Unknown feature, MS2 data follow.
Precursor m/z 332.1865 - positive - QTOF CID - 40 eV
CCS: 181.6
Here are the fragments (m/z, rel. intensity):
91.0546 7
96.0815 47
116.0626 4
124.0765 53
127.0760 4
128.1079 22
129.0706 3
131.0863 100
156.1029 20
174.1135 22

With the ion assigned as [M+H]+, the free molecule has mass 332.1865 - 1.0073 = 331.1792.
Against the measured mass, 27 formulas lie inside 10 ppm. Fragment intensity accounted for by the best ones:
C12H25N7O2S +0.5 ppm, 91%
C19H25NO4 +2.6 ppm, 100%
C13H26N5O3P +5.7 ppm, 99%
C12H22FN7O3 +7.3 ppm, 99%
C14H23F2N5O2 -8.3 ppm, 91%
Tie-break: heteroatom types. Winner C19H25NO4 (+2.6 ppm, RDBE 8); runner-up C13H26N5O3P needs more element kinds.
Interpretation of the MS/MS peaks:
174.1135 C8H16NO3+, loss of C11H10O
131.0863 C10H11+, loss of C9H15NO4
128.1079 C7H14NO+, loss of C12H12O3
124.0765 C7H10NO+, loss of C12H16O3
96.0815 C6H10N+, loss of C13H16O4
Matched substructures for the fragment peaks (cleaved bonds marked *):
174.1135 *N1CCCC(COC)(C(=O)O)C1
131.0863 *Cc1ccc2c(c1)CCC2
128.1079 *N1CCCC(*)(COC)C1
124.0765 *N1CCCC(*)(COC)C1
Compound: 1-[2-(2,3-dihydro-1H-inden-5-yl)acetyl]-3-(methoxymethyl)piperidine-3-carboxylic acid. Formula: C19H25NO4. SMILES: c1c(CC(=O)N2CCCC(COC)(C(=O)O)C2)ccc2c1CCC2.
